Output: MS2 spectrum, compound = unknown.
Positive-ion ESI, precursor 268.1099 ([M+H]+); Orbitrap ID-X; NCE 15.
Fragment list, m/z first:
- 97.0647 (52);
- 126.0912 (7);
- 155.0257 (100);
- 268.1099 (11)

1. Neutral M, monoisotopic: 267.1026
2. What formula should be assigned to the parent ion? C14H19ClNO2+
3. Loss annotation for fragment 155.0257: C6H11NO
4. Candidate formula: C14H18ClNO2
5. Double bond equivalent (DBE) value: 6
6. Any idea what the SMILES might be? COc1ccc(CNC(=O)C2CC2(C)C)cc1Cl
7. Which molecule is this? (1S)-N-[(3-chloro-4-methoxyphenyl)methyl]-2,2-dimethylcyclopropane-1-carboxamide
